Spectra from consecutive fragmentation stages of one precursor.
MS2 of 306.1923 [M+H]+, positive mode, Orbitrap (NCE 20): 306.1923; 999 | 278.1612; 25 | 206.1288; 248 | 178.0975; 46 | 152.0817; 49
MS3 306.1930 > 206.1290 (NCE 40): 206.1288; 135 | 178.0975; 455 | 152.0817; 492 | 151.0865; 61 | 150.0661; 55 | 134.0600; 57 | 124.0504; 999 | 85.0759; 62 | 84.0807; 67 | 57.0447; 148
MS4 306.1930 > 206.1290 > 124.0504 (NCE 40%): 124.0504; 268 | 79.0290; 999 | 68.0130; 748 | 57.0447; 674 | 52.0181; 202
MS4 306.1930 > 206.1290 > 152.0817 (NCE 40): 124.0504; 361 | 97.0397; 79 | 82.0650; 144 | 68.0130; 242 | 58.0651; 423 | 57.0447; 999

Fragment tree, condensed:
C15H24N5O2+ -(C4H8N2O)-> C11H16N3O+ -(C6H10)-> C5H6N3O+
C15H24N5O2+ -(C4H8N2O)-> C11H16N3O+ -(C4H6)-> C7H10N3O+
Formula: C15H23N5O2
Smiles: CCOc1cc(N2CCC(N3CCCNC3=O)CC2)ncn1
